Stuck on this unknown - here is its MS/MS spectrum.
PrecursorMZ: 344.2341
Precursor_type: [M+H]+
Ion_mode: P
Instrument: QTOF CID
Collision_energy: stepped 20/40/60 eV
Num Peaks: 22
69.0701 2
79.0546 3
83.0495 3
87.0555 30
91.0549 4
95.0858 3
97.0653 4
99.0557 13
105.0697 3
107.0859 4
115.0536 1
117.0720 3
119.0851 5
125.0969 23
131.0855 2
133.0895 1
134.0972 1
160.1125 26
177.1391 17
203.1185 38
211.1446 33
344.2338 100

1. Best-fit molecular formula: C20H29N3O2
2. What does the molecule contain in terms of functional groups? tertiary amine, urea, benzene ring
3. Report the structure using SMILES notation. CC1(C)C(NC(=O)NCCN2CCc3ccccc3C2)C2CCOC21
